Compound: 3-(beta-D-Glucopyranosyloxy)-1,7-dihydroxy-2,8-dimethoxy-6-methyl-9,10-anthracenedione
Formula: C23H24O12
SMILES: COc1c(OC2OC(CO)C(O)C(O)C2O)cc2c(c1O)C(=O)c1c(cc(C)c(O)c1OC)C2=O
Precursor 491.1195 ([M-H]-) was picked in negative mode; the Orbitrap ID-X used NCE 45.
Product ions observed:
313.035  100 [C16H9O7-]
476.095  36 [C22H20O12-]
285.040  30 [C15H9O6-]
298.011  21
461.072  17 [C21H17O12-]
299.019  14
314.043  13 [C16H10O7-]
270.016  11
